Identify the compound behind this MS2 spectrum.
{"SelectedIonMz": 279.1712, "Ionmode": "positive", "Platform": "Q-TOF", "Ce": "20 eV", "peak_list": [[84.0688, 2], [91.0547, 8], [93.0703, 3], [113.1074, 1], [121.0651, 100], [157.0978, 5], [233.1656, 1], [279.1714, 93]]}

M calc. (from [M+H]+): 279.1712 - 1.0073 = 278.1639 Da
We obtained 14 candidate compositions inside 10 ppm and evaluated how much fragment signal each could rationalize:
C15H22N2O3 +3.2 ppm, 100%
C13H19FN6 -5.7 ppm, 96%
C9H23N6O2P +6.9 ppm, 10%
C8H19FN8O2 +8.7 ppm, 10%
m/z 157.0978 unexplained by C13H19FN6; explained by C15H22N2O3 as C7H13N2O2+.
C15H22N2O3 (+3.2 ppm, RDBE 6) gives the best fit to the product ions.
Main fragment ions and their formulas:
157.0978 C7H13N2O2+, loss of C8H10O
121.0651 C8H9O+, loss of C7H14N2O2
91.0547 C7H7+, loss of C8H16N2O3; benzyl/tropylium
Identified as COc1ccccc1CN1CCN(C(C)C(=O)O)CC1 (molecular formula C15H22N2O3).
